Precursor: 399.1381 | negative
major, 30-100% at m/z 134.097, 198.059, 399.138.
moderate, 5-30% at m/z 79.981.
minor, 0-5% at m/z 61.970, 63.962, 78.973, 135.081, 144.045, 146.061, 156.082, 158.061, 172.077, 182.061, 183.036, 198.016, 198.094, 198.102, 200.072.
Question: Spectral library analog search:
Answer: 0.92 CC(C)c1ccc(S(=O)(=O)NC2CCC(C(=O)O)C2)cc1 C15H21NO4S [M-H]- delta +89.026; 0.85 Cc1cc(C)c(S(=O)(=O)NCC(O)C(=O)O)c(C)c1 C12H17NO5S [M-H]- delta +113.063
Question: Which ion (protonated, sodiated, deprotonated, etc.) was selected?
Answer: [M-H]-
Question: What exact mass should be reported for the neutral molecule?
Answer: 400.1457
Question: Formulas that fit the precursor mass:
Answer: C19H26FO6P (+0.7 ppm), C21H24N2O4S (-0.8 ppm), C11H26Cl2N10S (+3.5 ppm); 79 CHNOPSFCl formulas within 5 ppm
Question: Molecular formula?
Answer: C21H24N2O4S
Question: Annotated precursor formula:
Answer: C21H23N2O4S-
Question: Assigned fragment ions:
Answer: 198.059 C9H12NO2S-, 134.097 C9H12N-, 79.981 H2NO2S-
Question: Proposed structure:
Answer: CC(C)c1cccc(S(=O)(=O)NC(=O)CCC2Cc3ccccc3NC2=O)c1
Question: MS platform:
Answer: Orbitrap ID-X
Question: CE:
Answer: stepped or merged NCE 20/45/60
